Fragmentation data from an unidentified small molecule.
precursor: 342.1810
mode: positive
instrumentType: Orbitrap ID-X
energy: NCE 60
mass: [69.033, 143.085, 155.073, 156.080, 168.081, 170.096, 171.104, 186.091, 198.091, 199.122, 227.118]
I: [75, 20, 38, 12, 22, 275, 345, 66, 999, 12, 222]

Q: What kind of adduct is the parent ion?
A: [M+H]+
Q: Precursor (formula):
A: C19H24N3O3+
Q: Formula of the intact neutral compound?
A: C19H23N3O3
Q: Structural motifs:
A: amide, benzene ring, pyridine, morpholine
Q: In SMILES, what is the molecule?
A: CCc1nc2ccccc2c(C(=O)NCC(=O)N2CCOCC2)c1C
